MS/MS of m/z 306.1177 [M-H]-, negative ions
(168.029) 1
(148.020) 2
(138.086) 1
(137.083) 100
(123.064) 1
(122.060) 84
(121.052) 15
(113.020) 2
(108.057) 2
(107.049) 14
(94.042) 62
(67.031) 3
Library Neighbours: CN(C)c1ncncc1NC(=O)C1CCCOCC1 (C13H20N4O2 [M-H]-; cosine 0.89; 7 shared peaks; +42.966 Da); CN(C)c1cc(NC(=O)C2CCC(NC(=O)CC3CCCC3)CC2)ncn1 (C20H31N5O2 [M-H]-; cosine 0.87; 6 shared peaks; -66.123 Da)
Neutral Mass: 307.1245
Formula: C14H15F2N5O
Fragments: 137.083 C6H9N4-; 121.052 C5H5N4-
Smiles: CN(C)c1ncncc1NC(=O)NCc1cc(F)ccc1F
Instrument: Bruker timsTOF Pro 2
Collision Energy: 40 eV
Ccs: 170.8
